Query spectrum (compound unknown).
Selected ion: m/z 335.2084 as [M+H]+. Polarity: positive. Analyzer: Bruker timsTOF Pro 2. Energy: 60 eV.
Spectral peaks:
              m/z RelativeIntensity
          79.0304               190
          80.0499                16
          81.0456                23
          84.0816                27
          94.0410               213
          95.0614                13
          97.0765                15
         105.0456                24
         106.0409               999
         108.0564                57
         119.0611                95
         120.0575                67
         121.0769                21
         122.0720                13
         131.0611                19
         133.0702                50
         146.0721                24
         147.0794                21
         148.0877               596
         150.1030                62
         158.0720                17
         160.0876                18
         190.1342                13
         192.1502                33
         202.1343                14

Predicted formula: C17H26N4O3
What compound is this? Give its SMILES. COCC1CN(C(=O)c2ccnc(N3CCCC3)n2)CC(C)(C)O1
